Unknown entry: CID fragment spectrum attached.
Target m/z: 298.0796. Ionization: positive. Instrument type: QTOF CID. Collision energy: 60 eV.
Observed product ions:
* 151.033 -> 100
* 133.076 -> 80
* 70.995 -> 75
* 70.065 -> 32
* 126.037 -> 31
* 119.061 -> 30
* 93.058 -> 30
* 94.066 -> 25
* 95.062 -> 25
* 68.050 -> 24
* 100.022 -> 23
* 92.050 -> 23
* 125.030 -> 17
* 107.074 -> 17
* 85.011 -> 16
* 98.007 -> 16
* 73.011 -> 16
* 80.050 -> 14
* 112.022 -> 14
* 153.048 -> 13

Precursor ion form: [M+H]+. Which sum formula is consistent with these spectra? C11H15N5OS2. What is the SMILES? CN(c1nc(CSc2n[nH]c(=O)n2C)cs1)C1CC1.
